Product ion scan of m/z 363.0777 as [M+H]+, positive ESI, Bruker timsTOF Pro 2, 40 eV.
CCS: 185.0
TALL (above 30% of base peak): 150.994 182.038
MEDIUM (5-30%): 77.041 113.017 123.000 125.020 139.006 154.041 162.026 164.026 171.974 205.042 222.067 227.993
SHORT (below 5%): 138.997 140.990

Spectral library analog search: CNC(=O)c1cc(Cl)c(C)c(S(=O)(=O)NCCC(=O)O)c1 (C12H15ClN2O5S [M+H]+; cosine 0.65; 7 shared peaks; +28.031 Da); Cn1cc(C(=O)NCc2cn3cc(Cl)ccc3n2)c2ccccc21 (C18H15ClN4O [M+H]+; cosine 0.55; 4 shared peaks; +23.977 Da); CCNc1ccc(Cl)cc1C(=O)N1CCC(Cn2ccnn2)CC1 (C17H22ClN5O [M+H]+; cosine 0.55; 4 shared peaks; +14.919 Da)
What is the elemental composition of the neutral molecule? C14H19ClN2O5S
Double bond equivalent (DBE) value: 6
Proposed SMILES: Cc1c(Cl)cc(C(=O)NC)cc1S(=O)(=O)NC(CCC)C(=O)O
